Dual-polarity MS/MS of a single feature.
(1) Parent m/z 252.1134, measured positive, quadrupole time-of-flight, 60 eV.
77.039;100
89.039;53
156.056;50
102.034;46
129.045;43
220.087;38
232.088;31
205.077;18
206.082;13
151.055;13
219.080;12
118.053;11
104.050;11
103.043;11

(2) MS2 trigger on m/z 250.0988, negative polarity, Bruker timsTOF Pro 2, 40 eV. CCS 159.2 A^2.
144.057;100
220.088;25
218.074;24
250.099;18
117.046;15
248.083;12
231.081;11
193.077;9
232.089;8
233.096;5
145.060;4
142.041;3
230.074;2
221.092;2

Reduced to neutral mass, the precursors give 251.1061 from 252.1134 as [M+H]+, 251.1061 from 250.0988 as [M-H]-.
Q: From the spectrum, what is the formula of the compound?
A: C15H13N3O
Q: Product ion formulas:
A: from the [M-H]- precursor, 233.096 C15H11N3-, 232.089 C15H10N3-, 220.088 C14H10N3-, 218.074 C14H8N3-, 144.057 C8H6N3-
Q: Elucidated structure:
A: OCc1cccc(Nc2ncnc3ccccc23)c1
